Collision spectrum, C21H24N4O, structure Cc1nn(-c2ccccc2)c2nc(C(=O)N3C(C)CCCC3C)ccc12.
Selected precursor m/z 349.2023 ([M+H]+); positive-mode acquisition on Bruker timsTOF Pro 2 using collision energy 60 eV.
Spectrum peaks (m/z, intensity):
77.0386 65 C6H5+
79.0289 2
105.0448 8
140.0497 16
154.0648 2
166.0524 3
167.0607 100
181.0763 35
193.0638 45
207.0790 3
208.0873 51 C13H10N3+
Collision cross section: 181.3
